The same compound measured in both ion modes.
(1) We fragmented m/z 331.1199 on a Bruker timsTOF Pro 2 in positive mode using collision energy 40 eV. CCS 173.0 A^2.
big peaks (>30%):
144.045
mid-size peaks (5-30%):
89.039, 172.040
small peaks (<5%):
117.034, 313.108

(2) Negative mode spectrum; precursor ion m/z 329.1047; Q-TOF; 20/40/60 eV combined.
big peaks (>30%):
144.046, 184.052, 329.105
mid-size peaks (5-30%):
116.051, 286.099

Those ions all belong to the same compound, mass 330.1126 from 331.1199 as [M+H]+; 330.1120 from 329.1047 as [M-H]-.
Q: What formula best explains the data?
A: C19H14N4O2
Q: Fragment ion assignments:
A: from the [M-H]- precursor, 184.052 C10H6N3O-, 144.046 C9H6NO-, 116.051 C8H6N-
Q: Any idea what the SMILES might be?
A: O=C(Nc1cccc(-c2ccn[nH]2)c1)c1cc2ccccc2c(=O)[nH]1
Q: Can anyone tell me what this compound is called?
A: 1-oxo-N-[3-(1H-pyrazol-5-yl)phenyl]-1,2-dihydroisoquinoline-3-carboxamide
